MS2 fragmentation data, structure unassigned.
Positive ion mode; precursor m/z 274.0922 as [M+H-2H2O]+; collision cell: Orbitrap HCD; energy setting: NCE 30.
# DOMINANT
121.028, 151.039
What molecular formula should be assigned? C11H19NO9. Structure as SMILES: CC(=O)NC1C(O)CC(O)(C(=O)O)OC1C(O)C(O)CO. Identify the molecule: N-acetylneuraminic acid. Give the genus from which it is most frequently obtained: Homo.
